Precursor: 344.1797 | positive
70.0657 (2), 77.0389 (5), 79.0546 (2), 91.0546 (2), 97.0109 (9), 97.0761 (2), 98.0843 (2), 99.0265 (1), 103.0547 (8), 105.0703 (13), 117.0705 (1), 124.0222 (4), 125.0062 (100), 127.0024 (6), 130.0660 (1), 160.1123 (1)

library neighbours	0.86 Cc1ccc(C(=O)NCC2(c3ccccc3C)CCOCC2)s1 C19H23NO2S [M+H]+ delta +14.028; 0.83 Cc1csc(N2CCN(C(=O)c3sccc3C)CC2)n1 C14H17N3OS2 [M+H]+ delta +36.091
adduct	[M+H]+
formula	C19H25N3OS
fragments	125.0062 C6H5OS+, 124.0222 C6H6NS+, 105.0703 C8H9+, 103.0547 C8H7+, 97.0109 C5H5S+, 77.0389 C6H5+
smiles	Cc1ccc(C(=O)NC(CN2CCN(C)CC2)c2ccccc2)s1
instrument	Bruker timsTOF Pro 2
collision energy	60 eV
ccs	187.1
